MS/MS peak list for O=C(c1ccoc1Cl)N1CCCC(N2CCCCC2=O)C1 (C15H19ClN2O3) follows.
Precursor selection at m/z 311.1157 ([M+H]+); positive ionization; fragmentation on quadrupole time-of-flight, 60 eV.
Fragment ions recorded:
# m/z intensité attribution
72.984 15 C3H2Cl+
82.066 3 C5H8N+
84.081 3 C5H10N+
86.964 22
100.076 4 C5H10NO+
100.980 6 C4H2ClO+
128.975 100 C5H2ClO2+
CCS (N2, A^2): 165.9
